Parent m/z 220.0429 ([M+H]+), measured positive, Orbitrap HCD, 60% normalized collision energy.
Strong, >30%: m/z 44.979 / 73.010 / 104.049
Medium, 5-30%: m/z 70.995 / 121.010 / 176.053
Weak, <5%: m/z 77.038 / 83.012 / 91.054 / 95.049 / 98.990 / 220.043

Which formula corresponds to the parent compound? C11H9NO2S
Propose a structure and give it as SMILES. Cc1nc(-c2ccccc2)sc1C(=O)O
